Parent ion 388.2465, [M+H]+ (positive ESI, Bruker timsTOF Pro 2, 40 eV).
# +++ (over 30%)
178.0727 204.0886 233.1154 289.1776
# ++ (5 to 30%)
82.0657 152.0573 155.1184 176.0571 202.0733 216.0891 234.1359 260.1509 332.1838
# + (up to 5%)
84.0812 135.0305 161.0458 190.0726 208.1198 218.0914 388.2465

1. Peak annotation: 289.1776 C14H21N6O+; 234.1359 C11H16N5O+; 233.1154 C10H13N6O+; 204.0886 C9H10N5O+; 178.0727 C7H8N5O+
2. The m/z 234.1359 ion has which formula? C11H16N5O+
3. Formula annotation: C19H29N7O2
4. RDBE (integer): 9
5. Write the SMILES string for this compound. CC(C)(C)n1ncc2c(=O)[nH]c(N3CCN(CC(=O)N4CCCC4)CC3)nc21
